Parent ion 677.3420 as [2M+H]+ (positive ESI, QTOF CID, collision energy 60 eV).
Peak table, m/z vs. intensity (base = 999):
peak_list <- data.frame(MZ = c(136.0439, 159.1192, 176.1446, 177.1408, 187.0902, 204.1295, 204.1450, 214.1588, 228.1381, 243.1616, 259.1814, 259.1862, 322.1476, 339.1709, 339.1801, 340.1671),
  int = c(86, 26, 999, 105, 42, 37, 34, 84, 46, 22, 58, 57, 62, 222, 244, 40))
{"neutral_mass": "338.1664", "formula": "C17H26N2O3S", "fragments": "322.1476 C17H24NO3S+; 259.1814 C16H23N2O+; 214.1588 C15H20N+; 176.1446 C12H18N+; 136.0439 C4H10NO2S+", "smiles": "CC1(C)CN(C(=O)C(N)CCS(C)(=O)=O)CC1c1ccccc1"}
